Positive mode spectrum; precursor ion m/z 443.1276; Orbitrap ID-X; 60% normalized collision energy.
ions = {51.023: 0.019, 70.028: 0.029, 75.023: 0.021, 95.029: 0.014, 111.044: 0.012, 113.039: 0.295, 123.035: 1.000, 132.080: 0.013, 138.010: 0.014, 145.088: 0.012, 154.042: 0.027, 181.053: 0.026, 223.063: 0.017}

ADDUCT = [M+H]+
FORMULA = C22H20ClFN4O3
GROUPS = amide, methoxy, aniline nitrogen, benzene ring, piperazine, aryl fluoride, aryl chloride
SMILES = COc1cc(=O)n(-c2ccc(F)cc2)nc1C(=O)N1CCN(c2cccc(Cl)c2)CC1
